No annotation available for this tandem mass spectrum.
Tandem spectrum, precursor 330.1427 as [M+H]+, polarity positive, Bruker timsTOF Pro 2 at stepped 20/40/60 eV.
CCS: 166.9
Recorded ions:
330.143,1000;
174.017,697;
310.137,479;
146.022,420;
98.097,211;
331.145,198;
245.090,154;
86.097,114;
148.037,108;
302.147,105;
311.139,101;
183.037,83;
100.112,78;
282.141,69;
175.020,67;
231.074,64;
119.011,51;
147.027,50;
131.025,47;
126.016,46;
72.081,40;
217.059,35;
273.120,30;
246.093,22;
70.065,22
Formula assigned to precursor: C15H19F3N3O2+. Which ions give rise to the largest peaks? 310.137 C15H18F2N3O2+; 174.017 C7H3F3NO+; 146.022 C6H3F3N+. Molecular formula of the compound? C15H18F3N3O2. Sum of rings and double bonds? 7. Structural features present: amide; lactam; pyridine; trifluoromethyl. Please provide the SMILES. CCCN1CCCN(C(=O)c2ccncc2C(F)(F)F)CC1=O.
